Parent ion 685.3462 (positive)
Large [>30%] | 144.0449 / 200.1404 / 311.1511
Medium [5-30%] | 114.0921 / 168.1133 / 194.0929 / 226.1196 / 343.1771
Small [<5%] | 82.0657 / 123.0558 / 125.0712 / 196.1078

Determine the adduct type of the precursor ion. [2M+H]+
Molecular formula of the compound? C18H22N4O3
Structure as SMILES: c1cccc2cc(C(=O)N3CCC4C(C3)NC(=O)N4CCOC)[nH]c12
Annotated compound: (3aR,7aS)-5-(1H-indole-2-carbonyl)-1-(2-methoxyethyl)-octahydro-1H-imidazo[4,5-c]pyridin-2-one
Instrument: Bruker timsTOF Pro 2
Collision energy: 60 eV
Collision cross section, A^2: 253.6
